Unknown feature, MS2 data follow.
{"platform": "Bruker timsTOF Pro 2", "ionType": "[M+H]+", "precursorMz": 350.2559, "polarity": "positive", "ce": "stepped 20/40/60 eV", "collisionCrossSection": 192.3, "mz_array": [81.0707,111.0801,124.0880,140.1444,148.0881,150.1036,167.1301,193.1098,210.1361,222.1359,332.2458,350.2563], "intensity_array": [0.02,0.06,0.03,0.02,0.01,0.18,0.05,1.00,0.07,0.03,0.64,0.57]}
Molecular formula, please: C18H31N5O2
Give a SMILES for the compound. CCc1nc2n(n1)CC(NC(=O)NCC(C)(O)C1CCCCC1)CC2
